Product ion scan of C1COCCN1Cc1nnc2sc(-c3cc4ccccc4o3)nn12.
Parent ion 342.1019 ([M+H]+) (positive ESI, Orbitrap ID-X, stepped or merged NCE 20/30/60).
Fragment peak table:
100.0753	100
342.1015	12
131.0600	8
70.0648	6
56.0492	5
72.0804	3
181.0645	3
255.0336	2
